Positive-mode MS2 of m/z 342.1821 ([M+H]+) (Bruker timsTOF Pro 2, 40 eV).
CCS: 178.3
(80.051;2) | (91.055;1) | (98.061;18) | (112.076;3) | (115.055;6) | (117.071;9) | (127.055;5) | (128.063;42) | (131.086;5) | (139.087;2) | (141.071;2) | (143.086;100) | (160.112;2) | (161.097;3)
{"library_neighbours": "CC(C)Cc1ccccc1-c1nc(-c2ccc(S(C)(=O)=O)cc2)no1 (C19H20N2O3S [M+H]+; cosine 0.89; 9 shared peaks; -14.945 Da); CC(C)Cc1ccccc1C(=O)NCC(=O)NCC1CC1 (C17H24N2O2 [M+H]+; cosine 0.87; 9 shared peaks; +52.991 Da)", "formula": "C19H23N3O3", "precursor_ion": "C19H24N3O3+", "name": "3-(5-cyclopropyl-3-methyl-1,2-oxazol-4-yl)-1-[1-(hydroxymethyl)-1,2,3,4-tetrahydronaphthalen-1-yl]urea", "smiles": "Cc1noc(C2CC2)c1NC(=O)NC1(CO)CCCc2ccccc21"}
